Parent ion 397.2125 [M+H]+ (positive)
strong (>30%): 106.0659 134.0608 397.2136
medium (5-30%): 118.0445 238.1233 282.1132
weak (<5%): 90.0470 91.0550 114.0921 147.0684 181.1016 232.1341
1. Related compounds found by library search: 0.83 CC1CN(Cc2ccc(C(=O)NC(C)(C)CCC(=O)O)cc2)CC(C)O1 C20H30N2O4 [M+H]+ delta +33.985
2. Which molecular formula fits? C23H28N2O4
3. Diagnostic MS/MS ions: 91.0550 = benzyl/tropylium
4. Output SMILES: CC1CN(Cc2ccc(C(=O)NC(Cc3ccccc3)C(=O)O)cc2)CC(C)O1
5. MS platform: Bruker timsTOF Pro 2
6. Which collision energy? stepped 20/40/60 eV
7. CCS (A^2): 209.3
